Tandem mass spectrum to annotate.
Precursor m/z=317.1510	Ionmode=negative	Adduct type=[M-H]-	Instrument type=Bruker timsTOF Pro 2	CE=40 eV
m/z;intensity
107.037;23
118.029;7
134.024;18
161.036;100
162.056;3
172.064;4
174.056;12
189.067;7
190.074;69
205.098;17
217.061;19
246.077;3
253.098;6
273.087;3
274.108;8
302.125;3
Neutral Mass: 318.1580
Precursor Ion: C17H21N2O4-
Fragments: 217.061 C11H9N2O3-, 205.098 C11H13N2O2-, 190.074 C10H10N2O2-, 174.056 C10H8NO2-, 161.036 C8H5N2O2-
Formula: C17H22N2O4
Groups: amide; methoxy; benzene ring
Smiles: COc1ccc(NC(=O)CC2CCCO2)c(C(=O)NC2CC2)c1
Name: N-cyclopropyl-5-methoxy-2-[2-(oxolan-2-yl)acetamido]benzamide
